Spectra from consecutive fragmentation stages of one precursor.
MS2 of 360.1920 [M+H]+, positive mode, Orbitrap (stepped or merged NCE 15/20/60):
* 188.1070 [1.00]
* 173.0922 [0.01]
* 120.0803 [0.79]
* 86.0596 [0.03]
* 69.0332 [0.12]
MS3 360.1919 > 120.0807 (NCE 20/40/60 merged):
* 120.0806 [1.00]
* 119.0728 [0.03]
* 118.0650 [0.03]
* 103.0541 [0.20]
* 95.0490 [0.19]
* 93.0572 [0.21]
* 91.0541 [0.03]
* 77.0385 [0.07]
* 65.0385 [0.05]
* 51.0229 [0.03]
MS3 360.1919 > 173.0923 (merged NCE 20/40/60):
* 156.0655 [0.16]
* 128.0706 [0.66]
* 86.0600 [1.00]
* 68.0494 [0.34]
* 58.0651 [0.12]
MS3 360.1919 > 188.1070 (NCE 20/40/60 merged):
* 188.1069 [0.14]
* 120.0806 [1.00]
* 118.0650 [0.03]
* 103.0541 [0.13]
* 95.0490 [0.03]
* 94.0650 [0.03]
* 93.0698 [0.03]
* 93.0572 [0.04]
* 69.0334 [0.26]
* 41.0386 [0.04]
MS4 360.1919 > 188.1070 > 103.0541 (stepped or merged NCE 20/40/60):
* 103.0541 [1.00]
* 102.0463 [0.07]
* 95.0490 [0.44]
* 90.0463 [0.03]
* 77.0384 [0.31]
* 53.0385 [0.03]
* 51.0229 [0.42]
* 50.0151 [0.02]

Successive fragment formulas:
C19H26N3O4+ -(C11H16N2O4)-> C8H10N+
C19H26N3O4+ -(C12H13NO)-> C7H13N2O3+
C19H26N3O4+ -(C7H12N2O3)-> C12H14NO+ -(C4H7NO)-> C8H7+
- Identify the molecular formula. C19H25N3O4
- Assigned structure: C1C(O)CN(C(C)=O)C1C(=O)NC(C)c1ccc(NC(=O)C2CC2)cc1
